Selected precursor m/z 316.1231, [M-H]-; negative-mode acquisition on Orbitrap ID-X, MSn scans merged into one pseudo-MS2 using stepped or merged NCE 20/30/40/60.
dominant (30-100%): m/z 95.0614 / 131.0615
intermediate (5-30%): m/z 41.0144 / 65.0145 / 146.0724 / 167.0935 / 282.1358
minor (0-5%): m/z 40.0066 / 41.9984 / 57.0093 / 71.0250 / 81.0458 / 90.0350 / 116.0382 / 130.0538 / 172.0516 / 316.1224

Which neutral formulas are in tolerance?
C10H19F4N5S (+2.0 ppm), C15H19N5OS (-2.1 ppm), C17H20ClN3O (+2.8 ppm), C7H21ClFN9S (-3.0 ppm); 20 CHNOPSFCl formulas within 5 ppm
Proposed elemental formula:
C15H19N5OS
Give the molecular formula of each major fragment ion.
167.0935 C7H11N4O-; 95.0614 C5H7N2-; 41.0144 CHN2-
Any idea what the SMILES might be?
c1c(C)cccc1NC(=S)NNC(=O)Cn1nc(C)cc1C
So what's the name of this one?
2-[(3,5-dimethyl-1H-pyrazol-1-yl)acetyl]-N-(3-methylphenyl)hydrazinecarbothioamide
